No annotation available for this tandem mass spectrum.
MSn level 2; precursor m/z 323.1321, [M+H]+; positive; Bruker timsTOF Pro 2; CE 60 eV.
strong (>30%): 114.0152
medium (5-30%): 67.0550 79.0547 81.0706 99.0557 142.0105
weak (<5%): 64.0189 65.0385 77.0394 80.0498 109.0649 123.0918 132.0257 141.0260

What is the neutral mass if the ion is [M+H]+? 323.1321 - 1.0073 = 322.1248 Da.
Formula: C15H16F2N4O2, +2.1 ppm, RDBE 9 (one of 51 candidates at 10 ppm).
Main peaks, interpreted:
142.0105 C6H2F2NO+, loss of C9H15N3O
114.0152 C5H2F2N+, loss of C10H15N3O2
99.0557 C4H7N2O+, loss of C11H10F2N2O
81.0706 C6H9+, loss of C9H8F2N4O2
79.0547 C6H7+, loss of C9H10F2N4O2
67.0550 C5H7+, loss of C10H10F2N4O2
Answer: C15H16F2N4O2, Cc1nnc(CC2CCC(NC(=O)c3ncc(F)cc3F)C2)o1
